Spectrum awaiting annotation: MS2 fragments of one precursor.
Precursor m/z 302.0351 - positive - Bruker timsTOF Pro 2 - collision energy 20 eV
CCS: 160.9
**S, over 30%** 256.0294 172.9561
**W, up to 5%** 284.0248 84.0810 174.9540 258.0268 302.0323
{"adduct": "[M+H]+", "neutral_losses": "CH2O2 (formic acid (or H2O + CO)) to 256.0294", "formula": "C13H13Cl2NO3", "smiles": "O=C(NC1(C(=O)O)CCCC1)c1cc(Cl)ccc1Cl"}
